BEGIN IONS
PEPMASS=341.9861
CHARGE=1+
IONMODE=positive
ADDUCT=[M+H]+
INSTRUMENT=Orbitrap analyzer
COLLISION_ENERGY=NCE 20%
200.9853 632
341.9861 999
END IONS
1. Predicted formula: C13H9Cl2N3O2S
2. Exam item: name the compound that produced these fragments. N-(5,6-dichloro-1H-benzimidazol-2-yl)benzenesulfonamide
3. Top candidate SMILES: O=S(=O)(Nc1nc2cc(Cl)c(Cl)cc2[nH]1)c1ccccc1
